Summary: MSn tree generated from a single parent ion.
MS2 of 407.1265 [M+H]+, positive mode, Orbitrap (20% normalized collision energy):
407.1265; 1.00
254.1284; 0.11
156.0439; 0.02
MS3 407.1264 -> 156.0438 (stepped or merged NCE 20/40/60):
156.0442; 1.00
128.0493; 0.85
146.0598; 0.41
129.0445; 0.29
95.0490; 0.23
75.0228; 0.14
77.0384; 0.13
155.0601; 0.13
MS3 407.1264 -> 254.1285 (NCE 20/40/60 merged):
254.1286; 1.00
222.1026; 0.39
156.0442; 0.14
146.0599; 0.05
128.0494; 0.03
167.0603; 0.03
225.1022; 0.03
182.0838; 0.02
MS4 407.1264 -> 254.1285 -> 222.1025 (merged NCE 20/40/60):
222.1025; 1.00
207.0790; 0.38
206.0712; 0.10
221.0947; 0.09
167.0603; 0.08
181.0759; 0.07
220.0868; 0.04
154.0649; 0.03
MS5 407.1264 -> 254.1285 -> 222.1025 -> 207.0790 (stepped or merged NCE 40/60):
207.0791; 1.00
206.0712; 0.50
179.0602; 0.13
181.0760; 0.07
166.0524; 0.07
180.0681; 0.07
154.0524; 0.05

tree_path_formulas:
C22H20ClN4O2+ -(C12H14ClN3O)-> C10H6NO+
C22H20ClN4O2+ -(C7H4ClNO)-> C15H16N3O+ -(CH4O)-> C14H12N3+ -(CH3)-> C13H9N3+
Formula	C22H19ClN4O2
Smiles	CN(C(=O)c1ccc2ncccc2c1)C1CN(Cc2noc3ccc(Cl)cc23)C1
